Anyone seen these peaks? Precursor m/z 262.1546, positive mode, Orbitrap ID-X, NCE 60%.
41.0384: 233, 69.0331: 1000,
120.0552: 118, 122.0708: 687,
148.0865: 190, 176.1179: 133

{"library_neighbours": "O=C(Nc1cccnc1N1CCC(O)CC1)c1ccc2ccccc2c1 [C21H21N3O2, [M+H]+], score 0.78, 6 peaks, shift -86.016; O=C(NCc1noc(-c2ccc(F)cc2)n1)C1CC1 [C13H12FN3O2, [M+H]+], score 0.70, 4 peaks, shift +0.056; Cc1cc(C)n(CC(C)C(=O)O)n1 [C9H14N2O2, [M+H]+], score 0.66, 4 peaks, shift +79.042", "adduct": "[M+H]+", "formula": "C14H19N3O2", "rdbe": "7", "smiles": "O=C(Nc1cccnc1N1CCC(O)CC1)C1CC1"}
